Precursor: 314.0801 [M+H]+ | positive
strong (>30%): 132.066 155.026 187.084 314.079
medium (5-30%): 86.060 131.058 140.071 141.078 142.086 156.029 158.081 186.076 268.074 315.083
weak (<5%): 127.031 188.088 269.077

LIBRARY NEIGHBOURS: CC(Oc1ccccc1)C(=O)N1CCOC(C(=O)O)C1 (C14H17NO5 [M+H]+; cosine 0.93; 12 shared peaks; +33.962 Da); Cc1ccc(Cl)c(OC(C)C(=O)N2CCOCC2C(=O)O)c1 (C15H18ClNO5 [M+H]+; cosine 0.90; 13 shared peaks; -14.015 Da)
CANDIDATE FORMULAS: C9H13F2N3O7 (+2.1 ppm), C12H12F5NO3 (-2.9 ppm), C14H16ClNO5 (+3.6 ppm), C12H18ClF2NO2S (+4.3 ppm), C17H12FNO4 (-7.1 ppm); 59 CHNOPSFCl formulas within 10 ppm
FORMULA: C14H16ClNO5
FRAGMENTS: 268.074 C13H15ClNO3+, 187.084 C8H13NO4+, 155.026 C8H8ClO+, 140.071 C7H10NO2+, 132.066 C5H10NO3+
NEUTRAL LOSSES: CH2O2 (formic acid (or H2O + CO)) to 268.074
SMILES: CC(Oc1ccc(Cl)cc1)C(=O)N1CCOC(C(=O)O)C1
INSTRUMENT: Bruker timsTOF Pro 2
COLLISION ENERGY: 20 eV
